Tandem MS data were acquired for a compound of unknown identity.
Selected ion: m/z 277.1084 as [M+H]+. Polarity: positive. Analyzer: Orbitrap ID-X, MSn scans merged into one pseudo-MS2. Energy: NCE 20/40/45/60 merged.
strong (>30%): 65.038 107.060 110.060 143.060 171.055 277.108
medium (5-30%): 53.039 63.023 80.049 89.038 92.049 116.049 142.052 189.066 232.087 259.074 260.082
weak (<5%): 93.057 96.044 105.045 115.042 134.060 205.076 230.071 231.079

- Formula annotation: C16H12N4O
- Structural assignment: c12ccccc1c1cnn(Cc3ccccn3)c(=O)c1[nH]2
